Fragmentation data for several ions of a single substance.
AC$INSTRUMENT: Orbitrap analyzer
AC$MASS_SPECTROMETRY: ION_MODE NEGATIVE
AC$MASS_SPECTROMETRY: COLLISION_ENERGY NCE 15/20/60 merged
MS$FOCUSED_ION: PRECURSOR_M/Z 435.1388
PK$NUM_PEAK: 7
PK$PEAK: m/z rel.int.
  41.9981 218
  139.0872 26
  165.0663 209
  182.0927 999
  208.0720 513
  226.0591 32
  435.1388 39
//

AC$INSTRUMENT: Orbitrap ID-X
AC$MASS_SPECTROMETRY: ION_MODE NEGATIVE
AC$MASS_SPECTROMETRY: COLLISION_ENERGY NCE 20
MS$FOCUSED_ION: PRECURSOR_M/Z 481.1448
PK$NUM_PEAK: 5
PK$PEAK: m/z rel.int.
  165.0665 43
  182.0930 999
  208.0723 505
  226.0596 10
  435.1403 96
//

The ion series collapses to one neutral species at 436.1461 from 435.1388 as [M-H]-, 436.1466 from 481.1448 as [M+HCOO]-.
{"formula": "C19H19F3N6O3", "fragments": "from the [M-H]- precursor, 226.0591 C10H7F3N3-; 208.0720 C9H10N3O3-; 182.0927 C8H12N3O2-; 165.0663 C8H9N2O2-; 41.9981 CNO-", "smiles": "O=C(NCC1CCCC12NC(=O)NC2=O)Nc1ccn(-c2cccc(C(F)(F)F)c2)n1"}
